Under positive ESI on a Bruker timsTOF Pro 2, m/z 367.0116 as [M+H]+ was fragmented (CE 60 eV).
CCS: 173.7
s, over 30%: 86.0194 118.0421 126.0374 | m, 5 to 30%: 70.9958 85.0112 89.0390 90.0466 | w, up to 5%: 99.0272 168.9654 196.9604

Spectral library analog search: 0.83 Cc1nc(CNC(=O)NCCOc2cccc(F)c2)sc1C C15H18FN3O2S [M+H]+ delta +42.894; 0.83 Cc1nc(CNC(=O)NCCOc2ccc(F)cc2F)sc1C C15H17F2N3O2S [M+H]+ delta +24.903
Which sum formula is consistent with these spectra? C15H15BrN2O2S
Elucidated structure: Cc1nc(CNC(=O)C2COc3ccc(Br)cc32)sc1C
Chemical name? 5-bromo-N-[(4,5-dimethyl-1,3-thiazol-2-yl)methyl]-2,3-dihydro-1-benzofuran-3-carboxamide
